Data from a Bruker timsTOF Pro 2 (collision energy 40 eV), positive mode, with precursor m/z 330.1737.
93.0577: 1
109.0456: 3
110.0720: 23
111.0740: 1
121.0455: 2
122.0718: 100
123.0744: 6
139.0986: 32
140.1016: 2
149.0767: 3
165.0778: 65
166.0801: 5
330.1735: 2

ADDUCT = [M+H]+
NEUTRAL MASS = 329.1652
CANDIDATE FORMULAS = C17H23N5S (-3.0 ppm), C17H20FN5O (+3.8 ppm), C10H28N5O3PS (+4.2 ppm), C14H26F3NO2S (+8.5 ppm), C16H28ClN3S (-8.6 ppm); 33 CHNOPSFCl formulas within 10 ppm
FORMULA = C17H20FN5O
DIAGNOSTIC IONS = 109.0456 = fluorobenzyl
SMILES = O=C(NCc1nnc2n1CCC2)NCC1(c2cccc(F)c2)CC1
